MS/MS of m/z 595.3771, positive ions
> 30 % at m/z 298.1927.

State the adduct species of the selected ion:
[2M+H]+
Molecular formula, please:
C18H23N3O
MS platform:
Bruker timsTOF Pro 2
CE:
20 eV
CCS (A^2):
264.6
